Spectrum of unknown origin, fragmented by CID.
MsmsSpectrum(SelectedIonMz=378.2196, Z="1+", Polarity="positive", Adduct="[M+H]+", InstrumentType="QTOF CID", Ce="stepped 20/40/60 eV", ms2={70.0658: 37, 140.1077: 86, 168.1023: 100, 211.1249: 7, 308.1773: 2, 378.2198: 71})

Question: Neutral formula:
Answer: C20H28FN3O3
Question: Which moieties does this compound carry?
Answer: amide, methoxy, aniline nitrogen, benzene ring, piperazine, pyrrolidine, aryl fluoride
Question: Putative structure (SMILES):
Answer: C1CCN(C(=O)C(C)C)C1C(=O)N1CCN(c2ccc(F)cc2OC)CC1
